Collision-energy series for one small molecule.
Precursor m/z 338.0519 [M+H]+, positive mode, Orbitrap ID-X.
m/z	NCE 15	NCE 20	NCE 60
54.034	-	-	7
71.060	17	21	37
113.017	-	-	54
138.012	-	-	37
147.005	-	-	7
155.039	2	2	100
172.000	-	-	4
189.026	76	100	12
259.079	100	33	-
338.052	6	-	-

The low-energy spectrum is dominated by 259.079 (C8H15N6S2+), the high-energy spectrum by 155.039 (C5H7N4S+).
1. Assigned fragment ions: 259.079 C8H15N6S2+; 189.026 C5H9N4S2+; 155.039 C5H7N4S+; 138.012 C5H4N3S+; 113.017 C4H5N2S+; 71.060 C3H7N2+
2. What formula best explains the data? C8H15N7O2S3
3. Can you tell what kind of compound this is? Azoles / Thiazoles
4. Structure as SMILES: NC(N)=Nc1nc(CSCCC(N)=NS(N)(=O)=O)cs1
5. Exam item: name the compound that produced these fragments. famotidine
